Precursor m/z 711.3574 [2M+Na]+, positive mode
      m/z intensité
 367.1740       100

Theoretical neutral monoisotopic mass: 344.1848. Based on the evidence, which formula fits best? C18H24N4O3. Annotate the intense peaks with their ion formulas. 367.1740 C18H24N4NaO3+. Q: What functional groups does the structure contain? methoxy; tertiary amine; pyridine; pyrrolidine. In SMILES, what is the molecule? COc1c(C)cnc(CN2CC3COCC3(c3nnc(C)o3)C2)c1C. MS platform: Bruker timsTOF Pro 2. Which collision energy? 20 eV. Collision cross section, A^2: 258.4.
